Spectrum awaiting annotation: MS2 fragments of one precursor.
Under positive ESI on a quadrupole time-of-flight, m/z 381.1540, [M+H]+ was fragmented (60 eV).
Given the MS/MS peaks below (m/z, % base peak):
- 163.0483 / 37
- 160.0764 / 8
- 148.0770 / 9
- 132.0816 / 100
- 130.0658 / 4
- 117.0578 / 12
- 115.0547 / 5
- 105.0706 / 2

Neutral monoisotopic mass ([M+H]+): 381.1540 - 1.0073 = 380.1467 Da
With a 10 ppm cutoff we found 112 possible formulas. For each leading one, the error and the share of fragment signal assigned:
C11H19F3N10S +0.1 ppm, 100%
C13H17FN10O3 -0.5 ppm, 100%
C18H19F3N4O2 +1.9 ppm, 100%
C16H16N10O2 +2.5 ppm, 100%
Candidates C18H19F3N4O2 and C16H16N10O2 share identical fragment coverage; final call C18H19F3N4O2 (+1.9 ppm, RDBE 10).
Fragment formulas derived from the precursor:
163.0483 C6H6F3N2+, loss of C12H14N2O2
115.0547 C9H7+, loss of C9H13F3N4O2
Here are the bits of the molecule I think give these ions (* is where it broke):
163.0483 *Cc1cn(C)nc1C(F)(F)F
With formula C18H19F3N4O2, the structure that explains the spectrum is Cn1cc(CNC(=O)CCN2C(=O)CCc3ccccc32)c(C(F)(F)F)n1.
